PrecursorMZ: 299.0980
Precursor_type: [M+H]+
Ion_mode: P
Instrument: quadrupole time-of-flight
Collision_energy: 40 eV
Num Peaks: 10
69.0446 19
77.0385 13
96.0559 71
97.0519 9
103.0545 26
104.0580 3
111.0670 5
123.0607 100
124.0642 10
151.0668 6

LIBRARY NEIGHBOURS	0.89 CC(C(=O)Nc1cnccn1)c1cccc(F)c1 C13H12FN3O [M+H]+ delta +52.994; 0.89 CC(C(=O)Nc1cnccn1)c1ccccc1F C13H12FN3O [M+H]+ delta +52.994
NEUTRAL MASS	298.0900
CANDIDATE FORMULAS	C12H21ClFO3P (+2.1 ppm), C6H14F4N4O5 (+2.3 ppm), C12H15FN4O2S (+2.5 ppm), C11H20ClFN2O2S (-3.6 ppm), C16H20Cl2O (+5.4 ppm); 44 CHNOPSFCl formulas within 10 ppm
FORMULA	C12H15FN4O2S
DIAGNOSTIC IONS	77.0385 = phenyl
GROUPS	sulfonamide; benzene ring; aryl fluoride
NAME	4-fluoro-3,5-dimethyl-N-[(1-methyl-1H-1,2,4-triazol-3-yl)methyl]benzene-1-sulfonamide
SMILES	Cc1cc(S(=O)(=O)NCc2ncn(C)n2)cc(C)c1F
